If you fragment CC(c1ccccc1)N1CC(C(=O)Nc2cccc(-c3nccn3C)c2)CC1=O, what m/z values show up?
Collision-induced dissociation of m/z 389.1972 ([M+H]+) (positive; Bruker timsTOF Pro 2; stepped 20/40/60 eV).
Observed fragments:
389.198 100
105.070 58
285.135 54
256.109 29
228.114 28
268.109 11
103.055 6
79.055 6
Ion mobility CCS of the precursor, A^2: 189.0
